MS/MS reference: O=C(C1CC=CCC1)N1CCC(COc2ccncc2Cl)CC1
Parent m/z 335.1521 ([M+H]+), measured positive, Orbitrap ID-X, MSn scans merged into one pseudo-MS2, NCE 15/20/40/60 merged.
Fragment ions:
LARGE (> 30 %):
81.0697 98.0962 206.1539
MEDIUM (5–30 %):
79.0541 130.0052
SMALL (≤ 5 %):
41.0386 44.0494 53.0385 69.0697 70.0650 109.0646 335.1529
